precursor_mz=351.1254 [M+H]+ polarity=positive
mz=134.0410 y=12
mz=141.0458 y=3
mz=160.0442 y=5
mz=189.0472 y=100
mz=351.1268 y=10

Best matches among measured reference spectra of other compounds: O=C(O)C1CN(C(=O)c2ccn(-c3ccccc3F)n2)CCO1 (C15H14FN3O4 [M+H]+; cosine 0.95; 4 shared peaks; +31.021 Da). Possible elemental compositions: C19H15FN4O2 (+0.6 ppm), C9H24FN4O5PS (-2.2 ppm), C22H14N4O (+3.9 ppm), C14H23F5S2 (+5.7 ppm), C17H14F4N4 (+7.6 ppm); 91 CHNOPSFCl formulas within 10 ppm. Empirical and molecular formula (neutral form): C19H15FN4O2. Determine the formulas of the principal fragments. 189.0472 C10H6FN2O+; 160.0442 C9H5FN2+. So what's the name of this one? 1-(2-fluorophenyl)-N-(2-oxo-1,2,3,4-tetrahydroquinolin-7-yl)-1H-pyrazole-3-carboxamide. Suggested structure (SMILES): O=C1CCc2ccc(NC(=O)c3ccn(-c4ccccc4F)n3)cc2N1. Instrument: Bruker timsTOF Pro 2. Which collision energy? 20/40/60 eV combined. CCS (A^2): 190.9.
